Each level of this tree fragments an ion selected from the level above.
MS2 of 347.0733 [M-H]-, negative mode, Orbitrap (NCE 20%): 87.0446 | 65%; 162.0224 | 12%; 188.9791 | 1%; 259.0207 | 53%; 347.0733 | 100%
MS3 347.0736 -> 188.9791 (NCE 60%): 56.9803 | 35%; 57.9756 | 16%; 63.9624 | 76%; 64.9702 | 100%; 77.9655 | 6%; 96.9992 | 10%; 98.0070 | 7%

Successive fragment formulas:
C13H19N2O5S2- -(C8H14O3)-> C5H5N2O2S2-
formula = C13H20N2O5S2
smiles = Cc1ncc(S(=O)(=O)N2CCC(O)(C(C)(C)C(=O)O)CC2)s1
name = 2-{4-hydroxy-1-[(2-methyl-1,3-thiazol-5-yl)sulfonyl]piperidin-4-yl}-2-methylpropanoic acid
